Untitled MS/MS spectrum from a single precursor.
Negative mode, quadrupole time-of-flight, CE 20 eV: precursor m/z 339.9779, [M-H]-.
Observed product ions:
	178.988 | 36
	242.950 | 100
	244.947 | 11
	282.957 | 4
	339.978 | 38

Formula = C10H7ClF3N3O3S
Name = 4-chloro-N-(5-methyl-1,2,4-oxadiazol-3-yl)-2-(trifluoromethyl)benzene-1-sulfonamide
Smiles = Clc1ccc(S(=O)(=O)Nc2noc(C)n2)c(C(F)(F)F)c1
